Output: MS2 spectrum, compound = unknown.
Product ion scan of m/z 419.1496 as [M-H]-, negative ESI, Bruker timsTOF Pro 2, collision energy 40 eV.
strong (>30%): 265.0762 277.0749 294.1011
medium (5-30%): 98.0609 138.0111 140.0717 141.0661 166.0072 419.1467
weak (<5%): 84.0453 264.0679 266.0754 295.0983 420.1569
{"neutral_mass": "420.1564", "precursor_ion": "C20H24ClN4O4-", "fragments": "294.1011 C14H17ClN3O2-, 277.0749 C14H14ClN2O2-, 166.0072 C8H5ClNO-", "formula": "C20H25ClN4O4", "rdbe": "10", "groups": "amide, lactam, benzene ring, aryl chloride", "smiles": "O=C(CN1CCCC1=O)NCC(NC(=O)CN1CCCC1=O)c1ccc(Cl)cc1"}
